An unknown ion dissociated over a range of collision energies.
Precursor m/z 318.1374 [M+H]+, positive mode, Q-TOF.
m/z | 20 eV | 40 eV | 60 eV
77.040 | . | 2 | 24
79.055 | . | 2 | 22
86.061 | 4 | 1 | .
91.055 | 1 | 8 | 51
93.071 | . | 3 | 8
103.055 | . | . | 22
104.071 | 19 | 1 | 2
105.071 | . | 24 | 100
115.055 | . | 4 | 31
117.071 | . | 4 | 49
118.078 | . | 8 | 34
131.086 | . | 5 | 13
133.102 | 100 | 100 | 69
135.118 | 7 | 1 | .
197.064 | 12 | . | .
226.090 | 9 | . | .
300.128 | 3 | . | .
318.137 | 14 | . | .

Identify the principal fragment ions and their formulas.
197.064 C10H13O2S+; 133.102 C10H13+; 131.086 C10H11+; 118.078 C9H10+; 117.071 C9H9+; 115.055 C9H7+; 104.071 C4H10NO2+; 77.040 C6H5+
Deduce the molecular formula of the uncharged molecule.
C14H23NO5S
What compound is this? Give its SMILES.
Cc1cc(C)c(C)c(S(=O)(=O)NCC(O)(CO)CO)c1C
